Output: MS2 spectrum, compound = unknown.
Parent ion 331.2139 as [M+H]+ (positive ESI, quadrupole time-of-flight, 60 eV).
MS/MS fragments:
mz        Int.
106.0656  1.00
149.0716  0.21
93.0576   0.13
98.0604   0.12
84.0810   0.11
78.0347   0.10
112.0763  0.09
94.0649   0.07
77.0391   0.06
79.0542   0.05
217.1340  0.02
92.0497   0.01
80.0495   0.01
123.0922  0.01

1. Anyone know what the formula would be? C18H26N4O2
2. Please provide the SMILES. O=C(NCCc1cccnc1)C1CCN(C(=O)N2CCCC2)CC1
3. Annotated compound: N-[2-(pyridin-3-yl)ethyl]-1-(pyrrolidine-1-carbonyl)piperidine-4-carboxamide
